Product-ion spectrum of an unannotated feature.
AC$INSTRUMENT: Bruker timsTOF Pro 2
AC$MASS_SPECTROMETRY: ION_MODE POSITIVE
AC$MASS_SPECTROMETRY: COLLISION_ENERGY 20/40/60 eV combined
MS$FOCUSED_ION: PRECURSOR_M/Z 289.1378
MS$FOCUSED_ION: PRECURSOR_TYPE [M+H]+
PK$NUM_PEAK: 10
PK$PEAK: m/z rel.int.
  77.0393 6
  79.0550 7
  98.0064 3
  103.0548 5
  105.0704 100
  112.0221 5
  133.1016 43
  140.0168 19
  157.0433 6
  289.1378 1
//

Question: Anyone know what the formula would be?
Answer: C16H20N2OS
Question: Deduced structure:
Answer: CCC(NC(=O)CCc1nccs1)c1ccc(C)cc1
